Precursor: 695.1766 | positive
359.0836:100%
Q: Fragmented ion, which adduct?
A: [2M+Na]+
Q: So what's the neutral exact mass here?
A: 336.0932
Q: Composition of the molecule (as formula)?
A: C19H16N2O2S
Q: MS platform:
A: Bruker timsTOF Pro 2
Q: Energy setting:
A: 60 eV
Q: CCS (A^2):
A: 250.3
